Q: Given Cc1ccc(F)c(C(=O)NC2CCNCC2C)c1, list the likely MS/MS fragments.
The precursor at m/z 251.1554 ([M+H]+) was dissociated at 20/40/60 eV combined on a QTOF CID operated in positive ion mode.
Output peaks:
[mz 83.030; ab 5 / mz 98.097; ab 72; id C6H12N+ / mz 109.045; ab 15; id C7H6F+ / mz 137.041; ab 28; id C8H6FO+ / mz 154.067; ab 6; id C8H9FNO+ / mz 234.130; ab 3; id C14H17FNO+ / mz 251.156; ab 100; id C14H20FN2O+]
CCS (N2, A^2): 160.4
